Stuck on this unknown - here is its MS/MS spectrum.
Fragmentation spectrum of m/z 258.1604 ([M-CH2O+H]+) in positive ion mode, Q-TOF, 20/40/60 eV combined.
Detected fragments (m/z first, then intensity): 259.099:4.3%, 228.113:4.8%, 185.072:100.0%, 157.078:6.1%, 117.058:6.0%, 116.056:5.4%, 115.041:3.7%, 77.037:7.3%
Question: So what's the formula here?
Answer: C16H21N3O2
Question: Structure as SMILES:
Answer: CC(C)CC(=O)Nc1cc(-c2ccccc2)nn1CCO
